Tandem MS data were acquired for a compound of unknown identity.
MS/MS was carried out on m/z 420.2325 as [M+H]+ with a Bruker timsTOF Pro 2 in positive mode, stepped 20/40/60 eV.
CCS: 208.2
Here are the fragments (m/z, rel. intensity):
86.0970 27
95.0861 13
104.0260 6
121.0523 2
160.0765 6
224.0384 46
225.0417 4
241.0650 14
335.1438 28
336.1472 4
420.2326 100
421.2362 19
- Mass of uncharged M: 419.2243
- Give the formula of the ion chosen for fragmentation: C22H34N3O3S+
- Annotate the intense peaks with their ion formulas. 335.1438 C17H23N2O3S+, 224.0384 C10H10NO3S+, 86.0970 C5H12N+
- What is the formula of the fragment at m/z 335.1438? C17H23N2O3S+
- Neutral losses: C5H11N (piperidine) to 335.1438
- Proposed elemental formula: C22H33N3O3S
- Unsaturation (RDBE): 8
- What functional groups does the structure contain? amide; tertiary amine; sulfonamide; benzene ring; piperidine
- Tentative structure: O=C(NCC1(N2CCCCC2)CCCCC1)c1ccc(S(=O)(=O)NC2CC2)cc1
- Proposed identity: 4-(cyclopropylsulfamoyl)-N-{[1-(piperidin-1-yl)cyclohexyl]methyl}benzamide
